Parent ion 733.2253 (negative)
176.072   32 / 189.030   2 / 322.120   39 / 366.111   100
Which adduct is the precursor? [2M-H]-. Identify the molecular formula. C19H17N3O5. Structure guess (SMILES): c1cocc1-c1noc(CCC(=O)N2Cc3ccccc3CC2C(=O)O)n1. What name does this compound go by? 2-{3-[3-(furan-3-yl)-1,2,4-oxadiazol-5-yl]propanoyl}-1,2,3,4-tetrahydroisoquinoline-3-carboxylic acid. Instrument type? Bruker timsTOF Pro 2. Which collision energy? 40 eV. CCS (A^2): 261.5.
